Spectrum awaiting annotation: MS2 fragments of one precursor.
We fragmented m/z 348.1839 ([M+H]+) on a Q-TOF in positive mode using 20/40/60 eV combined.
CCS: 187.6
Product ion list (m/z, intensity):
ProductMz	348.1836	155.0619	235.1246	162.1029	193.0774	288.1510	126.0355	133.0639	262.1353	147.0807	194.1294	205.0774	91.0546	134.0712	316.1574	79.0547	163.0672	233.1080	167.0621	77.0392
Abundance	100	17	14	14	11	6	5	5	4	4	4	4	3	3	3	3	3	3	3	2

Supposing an [M+H]+ ion, M works out to 348.1839 - 1.0073 = 347.1766 Da.
39 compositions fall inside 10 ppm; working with C17H22FN5O2 (+2.5 ppm; RDBE 9).
Main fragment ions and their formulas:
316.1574 C16H19FN5O+, loss of methanol (CH4O)
235.1246 C13H16FN2O+, loss of C4H7N3O
205.0774 C11H10FN2O+, loss of C6H13N3O
193.0774 C10H10FN2O+, loss of C7H13N3O
162.1029 C9H12N3+, loss of C8H11FN2O2
155.0619 C7H8FN2O+, loss of C10H15N3O
134.0712 C7H8N3+, loss of C10H15FN2O2
126.0355 C6H5FNO+, loss of C11H18N4O
91.0546 C7H7+, loss of C10H16FN5O2
All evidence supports C17H22FN5O2 with the connectivity COCc1n[nH]c(C2CN(c3cc(CO)c(F)cn3)CC2C2CC2)n1.
